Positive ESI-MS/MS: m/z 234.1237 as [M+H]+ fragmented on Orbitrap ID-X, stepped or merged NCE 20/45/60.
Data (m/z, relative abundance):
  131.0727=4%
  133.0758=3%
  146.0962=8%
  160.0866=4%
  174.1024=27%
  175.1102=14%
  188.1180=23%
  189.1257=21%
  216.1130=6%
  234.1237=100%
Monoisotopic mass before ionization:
233.1164
Determine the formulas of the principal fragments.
216.1130 C12H14N3O+, 189.1257 C11H15N3+, 188.1180 C11H14N3+, 175.1102 C10H13N3+, 174.1024 C10H12N3+, 160.0866 C9H10N3+
m/z 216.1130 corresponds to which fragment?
C12H14N3O+
Losses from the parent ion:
H2O (water) to 216.1130; CH2O2 (formic acid (or H2O + CO)) to 188.1180; C2H4O2 (acetic acid) to 174.1024
Proposed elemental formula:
C12H15N3O2
Detected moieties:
carboxylic acid, pyridine, pyrazole
Q: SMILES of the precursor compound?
Cc1nc2c(c(C)nn2C)c(C)c1CC(=O)O
